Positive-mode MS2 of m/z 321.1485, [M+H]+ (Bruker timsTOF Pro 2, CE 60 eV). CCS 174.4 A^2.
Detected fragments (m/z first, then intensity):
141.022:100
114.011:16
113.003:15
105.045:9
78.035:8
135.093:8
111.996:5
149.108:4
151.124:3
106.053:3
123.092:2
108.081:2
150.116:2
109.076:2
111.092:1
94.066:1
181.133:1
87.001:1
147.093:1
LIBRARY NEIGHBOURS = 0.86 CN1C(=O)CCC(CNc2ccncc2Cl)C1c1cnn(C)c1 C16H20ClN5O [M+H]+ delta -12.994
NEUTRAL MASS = 320.1404
FORMULA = C16H21ClN4O
FRAGMENTS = 141.022 C6H6ClN2+, 135.093 C8H11N2+, 114.011 C5H5ClN+, 105.045 C6H5N2+, 78.035 C5H4N+
SMILES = C(Nc1ccncc1Cl)C1CCOC1c1c(C)nn(C)c1C
